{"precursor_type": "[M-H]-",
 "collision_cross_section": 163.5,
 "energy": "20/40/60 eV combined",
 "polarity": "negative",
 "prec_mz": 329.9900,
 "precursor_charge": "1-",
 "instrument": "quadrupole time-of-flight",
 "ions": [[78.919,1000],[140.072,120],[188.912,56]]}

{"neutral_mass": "330.9975", "precursor_ion": "C13H14BrClNO2-", "fragments": "188.912 C6H3BrCl-; 140.072 C7H10NO2-; 78.919 Br-", "diagnostic_ions": "78.919 = bromide", "formula": "C13H15BrClNO2", "rdbe": "6", "groups": "amide; alcohol; benzene ring; aryl chloride; aryl bromide", "smiles": "CC(O)(CNC(=O)c1c(Cl)cccc1Br)C1CC1"}
